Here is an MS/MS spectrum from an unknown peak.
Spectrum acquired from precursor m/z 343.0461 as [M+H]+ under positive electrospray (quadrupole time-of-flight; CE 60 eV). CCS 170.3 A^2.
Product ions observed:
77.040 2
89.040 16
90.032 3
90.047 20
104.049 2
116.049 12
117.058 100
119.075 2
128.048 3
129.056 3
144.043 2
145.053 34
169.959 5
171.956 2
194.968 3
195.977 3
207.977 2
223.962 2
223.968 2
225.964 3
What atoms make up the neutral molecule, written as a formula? C14H16BrFN2O2
Structure, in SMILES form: O=C(c1cc(Br)cnc1C1CC1)N1CCC(F)(CO)C1
